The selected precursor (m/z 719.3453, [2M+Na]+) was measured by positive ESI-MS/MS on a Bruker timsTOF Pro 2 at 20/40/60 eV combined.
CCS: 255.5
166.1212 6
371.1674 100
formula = C15H23F3N4O2
